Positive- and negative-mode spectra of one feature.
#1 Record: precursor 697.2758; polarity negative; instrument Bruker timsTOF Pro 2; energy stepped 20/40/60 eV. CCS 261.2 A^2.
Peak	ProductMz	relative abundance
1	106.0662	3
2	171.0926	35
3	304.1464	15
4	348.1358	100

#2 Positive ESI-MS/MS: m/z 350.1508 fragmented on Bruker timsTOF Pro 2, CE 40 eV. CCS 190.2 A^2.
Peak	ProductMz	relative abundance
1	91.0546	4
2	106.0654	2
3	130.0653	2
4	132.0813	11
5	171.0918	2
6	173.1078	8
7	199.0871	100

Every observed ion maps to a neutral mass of 349.1415 from 697.2758 as [2M-H]-; 349.1435 from 350.1508 as [M+H]+.
Q: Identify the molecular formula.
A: C20H19N3O3
Q: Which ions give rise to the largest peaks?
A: from the [M+H]+ precursor, 199.0871 C12H11N2O+; 173.1078 C11H13N2+; 91.0546 C7H7+
Q: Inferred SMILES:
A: Cc1cccc(-n2ncc(C(=O)Nc3cccc(C(=O)O)c3C)c2C)c1
